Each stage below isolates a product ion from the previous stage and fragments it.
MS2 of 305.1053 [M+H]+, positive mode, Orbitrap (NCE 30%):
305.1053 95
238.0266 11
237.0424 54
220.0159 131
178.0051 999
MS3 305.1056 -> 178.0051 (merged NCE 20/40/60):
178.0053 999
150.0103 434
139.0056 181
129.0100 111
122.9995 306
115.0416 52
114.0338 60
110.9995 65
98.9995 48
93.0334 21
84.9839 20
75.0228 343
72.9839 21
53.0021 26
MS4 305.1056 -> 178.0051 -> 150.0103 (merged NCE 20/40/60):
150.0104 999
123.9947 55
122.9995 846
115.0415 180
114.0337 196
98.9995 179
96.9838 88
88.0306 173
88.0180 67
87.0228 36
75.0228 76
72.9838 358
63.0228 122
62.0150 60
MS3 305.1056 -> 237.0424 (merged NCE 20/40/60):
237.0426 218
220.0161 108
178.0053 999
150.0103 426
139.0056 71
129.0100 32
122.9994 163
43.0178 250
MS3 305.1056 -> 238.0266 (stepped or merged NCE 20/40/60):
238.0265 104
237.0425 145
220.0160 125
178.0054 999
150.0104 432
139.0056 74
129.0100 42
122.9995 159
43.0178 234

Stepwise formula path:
C16H18ClN2O2+ -(C7H13NO)-> C9H5ClNO+ -(CO)-> C8H5ClN+
C16H18ClN2O2+ -(C5H8)-> C11H10ClN2O2+
FORMULA	C16H17ClN2O2
SMILES	Cc1onc(-c2ccccc2Cl)c1C(=O)NC1CCCC1
